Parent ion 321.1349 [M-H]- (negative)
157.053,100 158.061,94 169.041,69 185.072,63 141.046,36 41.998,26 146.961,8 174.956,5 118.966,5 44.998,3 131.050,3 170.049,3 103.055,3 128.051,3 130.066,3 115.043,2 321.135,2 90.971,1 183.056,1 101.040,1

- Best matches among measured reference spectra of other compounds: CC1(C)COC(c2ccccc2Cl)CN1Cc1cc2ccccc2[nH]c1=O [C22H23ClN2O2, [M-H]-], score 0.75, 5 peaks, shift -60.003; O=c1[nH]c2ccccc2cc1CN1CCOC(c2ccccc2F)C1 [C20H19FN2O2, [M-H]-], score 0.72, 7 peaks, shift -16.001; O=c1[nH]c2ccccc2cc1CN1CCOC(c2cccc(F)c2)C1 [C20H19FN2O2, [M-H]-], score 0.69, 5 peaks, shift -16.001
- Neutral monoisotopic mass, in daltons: 322.1430
- What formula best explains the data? C18H18N4O2
- Output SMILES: n1(CCNC(=O)Cn2cc(-c3ccccc3)ncc2=O)cccc1
- Instrument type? Orbitrap ID-X, MSn scans merged into one pseudo-MS2
- Which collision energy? merged NCE 20/30/40/60
